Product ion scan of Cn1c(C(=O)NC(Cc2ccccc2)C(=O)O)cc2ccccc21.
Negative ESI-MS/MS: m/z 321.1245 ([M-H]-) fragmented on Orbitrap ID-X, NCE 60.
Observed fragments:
130.065|100%
41.998|27%
116.050|13%
91.054|13%
128.050|9%
174.055|7%
118.065|2%
